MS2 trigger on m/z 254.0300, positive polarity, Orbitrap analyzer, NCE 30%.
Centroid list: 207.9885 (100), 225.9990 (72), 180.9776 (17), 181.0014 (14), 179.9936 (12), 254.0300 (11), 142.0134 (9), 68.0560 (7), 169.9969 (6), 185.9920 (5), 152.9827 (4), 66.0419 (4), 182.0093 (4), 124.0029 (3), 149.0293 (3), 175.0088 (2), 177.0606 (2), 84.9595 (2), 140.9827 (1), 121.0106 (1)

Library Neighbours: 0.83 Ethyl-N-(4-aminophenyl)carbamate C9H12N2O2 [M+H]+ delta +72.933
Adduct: [M+H]+
Formula: C11H11NO2S2
Groups: ester; thiophene
Smiles: CCOC(=O)c1c(-c2cccs2)csc1N
